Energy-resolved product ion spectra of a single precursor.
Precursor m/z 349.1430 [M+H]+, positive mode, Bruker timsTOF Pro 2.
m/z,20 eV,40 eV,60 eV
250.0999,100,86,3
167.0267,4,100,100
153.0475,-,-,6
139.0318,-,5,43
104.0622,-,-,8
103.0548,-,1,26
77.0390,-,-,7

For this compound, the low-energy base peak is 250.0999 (C14H17ClNO+) and the high-energy base peak is 167.0267 (C9H8ClO+).
Formula: C17H21ClN4O2
Smiles: Cc1cc(Cl)c(C(=O)N2CCCC2Cn2cc(CO)nn2)cc1C
